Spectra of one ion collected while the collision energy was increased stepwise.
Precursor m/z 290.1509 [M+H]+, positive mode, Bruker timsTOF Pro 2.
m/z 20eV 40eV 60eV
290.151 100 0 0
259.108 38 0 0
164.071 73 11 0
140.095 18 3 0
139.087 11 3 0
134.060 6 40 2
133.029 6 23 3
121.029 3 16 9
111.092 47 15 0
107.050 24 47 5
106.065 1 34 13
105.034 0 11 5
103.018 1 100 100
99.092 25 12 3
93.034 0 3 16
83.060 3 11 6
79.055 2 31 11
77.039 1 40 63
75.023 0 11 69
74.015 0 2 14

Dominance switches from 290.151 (C15H20N3O3+) to 103.018 (C7H3O+) across the collision energy range.
List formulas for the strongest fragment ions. 259.108 C14H15N2O3+; 164.071 C9H10NO2+; 140.095 C7H12N2O+; 139.087 C7H11N2O+; 134.060 C8H8NO+; 133.029 C8H5O2+; 121.029 C7H5O2+; 111.092 C6H11N2+
Elemental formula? C15H19N3O3
Predicted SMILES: CCCCc1noc(COc2ccc(C(=O)NC)cc2)n1
Proper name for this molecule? 4-[(3-butyl-1,2,4-oxadiazol-5-yl)methoxy]-N-methylbenzamide
